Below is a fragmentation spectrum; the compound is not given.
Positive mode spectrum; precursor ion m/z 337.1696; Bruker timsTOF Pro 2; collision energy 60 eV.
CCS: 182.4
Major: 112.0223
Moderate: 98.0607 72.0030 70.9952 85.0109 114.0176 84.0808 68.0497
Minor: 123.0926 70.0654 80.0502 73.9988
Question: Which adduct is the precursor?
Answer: [M+H]+
Question: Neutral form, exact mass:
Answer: 336.1620
Question: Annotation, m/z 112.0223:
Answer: C5H6NS+
Question: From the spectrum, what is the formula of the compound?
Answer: C16H24N4O2S
Question: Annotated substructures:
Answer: amide; urea; piperidine; pyrrolidine; thiazole
Question: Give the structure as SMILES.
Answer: Cc1csc(CNC(=O)C2CCCN(C(=O)N3CCCC3)C2)n1
